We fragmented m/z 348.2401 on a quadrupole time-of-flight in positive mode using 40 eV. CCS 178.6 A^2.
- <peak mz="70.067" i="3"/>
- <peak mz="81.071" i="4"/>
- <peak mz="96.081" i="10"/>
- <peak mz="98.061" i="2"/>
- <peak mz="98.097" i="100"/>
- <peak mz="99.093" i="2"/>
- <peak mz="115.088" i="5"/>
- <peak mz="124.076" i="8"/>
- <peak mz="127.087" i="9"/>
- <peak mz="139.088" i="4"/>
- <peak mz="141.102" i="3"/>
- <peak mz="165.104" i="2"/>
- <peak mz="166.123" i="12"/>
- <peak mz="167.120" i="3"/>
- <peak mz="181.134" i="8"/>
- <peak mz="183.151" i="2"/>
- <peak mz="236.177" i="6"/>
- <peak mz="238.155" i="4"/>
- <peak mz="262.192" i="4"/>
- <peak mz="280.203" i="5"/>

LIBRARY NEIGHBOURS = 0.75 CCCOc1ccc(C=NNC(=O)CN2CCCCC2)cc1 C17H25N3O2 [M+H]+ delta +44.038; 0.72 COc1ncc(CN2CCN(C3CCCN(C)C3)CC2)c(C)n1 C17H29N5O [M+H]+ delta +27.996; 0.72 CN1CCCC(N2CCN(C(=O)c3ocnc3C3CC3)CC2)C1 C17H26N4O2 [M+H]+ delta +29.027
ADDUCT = [M+H]+
CANDIDATE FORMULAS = C18H29N5O2 (+2.0 ppm), C17H34ClN3O2 (-3.3 ppm), C18H37NOS2 (+3.4 ppm), C15H30F5N3 (-9.1 ppm); 14 CHNOPSFCl formulas within 10 ppm
FORMULA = C18H29N5O2
FRAGMENTS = 280.203 C15H26N3O2+; 236.177 C13H22N3O+; 181.134 C10H17N2O+; 166.123 C10H16NO+; 127.087 C6H11N2O+; 124.076 C7H10NO+; 98.097 C6H12N+; 96.081 C6H10N+
RDBE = 7
SMILES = C1(NC2CCN(C(=O)CC(C)n3ccnc3)CC2C)CCCNC1=O
